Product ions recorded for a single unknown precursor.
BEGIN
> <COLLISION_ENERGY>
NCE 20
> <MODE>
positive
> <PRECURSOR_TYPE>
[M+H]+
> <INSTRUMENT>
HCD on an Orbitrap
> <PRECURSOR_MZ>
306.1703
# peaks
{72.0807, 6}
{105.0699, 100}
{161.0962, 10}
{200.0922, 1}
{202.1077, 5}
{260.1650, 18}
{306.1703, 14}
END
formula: C17H23NO4
smiles: CCCN(Cc1ccc(C)cc1)C(=O)C1CCC(C(=O)O)O1
